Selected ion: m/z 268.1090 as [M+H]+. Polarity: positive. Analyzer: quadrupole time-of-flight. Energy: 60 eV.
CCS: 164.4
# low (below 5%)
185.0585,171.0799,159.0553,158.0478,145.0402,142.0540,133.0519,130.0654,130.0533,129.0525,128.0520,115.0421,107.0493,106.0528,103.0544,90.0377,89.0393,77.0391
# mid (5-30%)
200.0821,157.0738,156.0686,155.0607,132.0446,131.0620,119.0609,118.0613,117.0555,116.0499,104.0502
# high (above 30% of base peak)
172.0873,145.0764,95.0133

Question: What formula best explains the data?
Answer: C15H13N3O2
Question: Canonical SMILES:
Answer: Cn1ccnc1-c1cccc(NC(=O)c2ccco2)c1
